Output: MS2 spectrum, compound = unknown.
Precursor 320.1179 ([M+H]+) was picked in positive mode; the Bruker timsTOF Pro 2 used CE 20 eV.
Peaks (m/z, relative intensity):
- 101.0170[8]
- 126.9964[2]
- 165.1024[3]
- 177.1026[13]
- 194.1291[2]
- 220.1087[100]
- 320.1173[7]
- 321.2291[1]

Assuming [M+H]+, what neutral mass results? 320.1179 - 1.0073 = 319.1106 Da.
Accurate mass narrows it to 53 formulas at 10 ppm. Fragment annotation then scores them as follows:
C15H23Cl2NO2 +0.1 ppm, 99%
C8H16F3N5O5 +0.8 ppm, 99%
C14H17N5O2S +1.0 ppm, 99%
C9H18ClN9S +3.7 ppm, 99%
C11H15F2N5O4 +4.4 ppm, 99%
Explained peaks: C14H17N5O2S ties C15H23Cl2NO2. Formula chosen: C14H17N5O2S (+1.0 ppm, RDBE 9).
Sub-formulas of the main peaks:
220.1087 C11H14N3O2+, loss of C3H4N2S
177.1026 C10H13N2O+, loss of C4H5N3OS
165.1024 C9H13N2O+, loss of C5H5N3OS
101.0170 C3H5N2S+, loss of C11H13N3O2
Pieces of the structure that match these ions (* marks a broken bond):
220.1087 *C(=O)NCc1cccnc1N1CCOCC1
177.1026 *Cc1cccnc1N1CCOCC1
165.1024 *c1cccnc1N1CCOCC1
101.0170 *Nc1nccs1
Top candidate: 1-{[2-(morpholin-4-yl)pyridin-3-yl]methyl}-3-(1,3-thiazol-2-yl)urea, C14H17N5O2S, SMILES O=C(NCc1cccnc1N1CCOCC1)Nc1nccs1
